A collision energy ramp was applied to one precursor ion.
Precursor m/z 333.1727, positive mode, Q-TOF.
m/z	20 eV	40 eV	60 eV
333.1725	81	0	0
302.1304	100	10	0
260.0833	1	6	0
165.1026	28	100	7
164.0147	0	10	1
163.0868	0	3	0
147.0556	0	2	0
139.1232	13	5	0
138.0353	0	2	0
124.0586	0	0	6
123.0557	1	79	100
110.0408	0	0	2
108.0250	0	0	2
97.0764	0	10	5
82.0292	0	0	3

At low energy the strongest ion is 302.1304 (C16H17FN3O2+), but at high energy 123.0557 (C6H7N2O+) outgrows it.
1. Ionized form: [M+H]+
2. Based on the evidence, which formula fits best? C17H21FN4O2
3. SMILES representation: N(C)C(=O)c1cc(NC(=O)c2c(C)nn(CCC)c2C)ccc1F
